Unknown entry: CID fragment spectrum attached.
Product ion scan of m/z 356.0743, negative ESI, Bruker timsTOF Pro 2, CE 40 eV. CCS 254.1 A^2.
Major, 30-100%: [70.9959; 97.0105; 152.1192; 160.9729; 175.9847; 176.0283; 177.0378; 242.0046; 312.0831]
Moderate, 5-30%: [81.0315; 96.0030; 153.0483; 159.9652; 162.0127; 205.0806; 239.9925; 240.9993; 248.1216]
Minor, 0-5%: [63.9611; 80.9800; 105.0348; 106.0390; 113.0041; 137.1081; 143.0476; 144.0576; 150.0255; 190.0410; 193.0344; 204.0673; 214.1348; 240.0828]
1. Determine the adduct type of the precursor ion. [M-H]-
2. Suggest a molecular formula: C14H19N3O4S2
3. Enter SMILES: Cc1cc(S(=O)(=O)Nc2ccn(CCC(C)C)n2)sc1C(=O)O
